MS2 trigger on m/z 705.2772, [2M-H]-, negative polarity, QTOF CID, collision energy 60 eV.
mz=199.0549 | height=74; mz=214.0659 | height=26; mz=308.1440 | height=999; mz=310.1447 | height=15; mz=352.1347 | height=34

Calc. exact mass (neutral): 353.1409. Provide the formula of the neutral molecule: C16H23N3O4S. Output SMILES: Cn1nc2c(c1S(=O)(=O)N1CC(C(=O)O)C(C3CC3)C1)CCCC2.
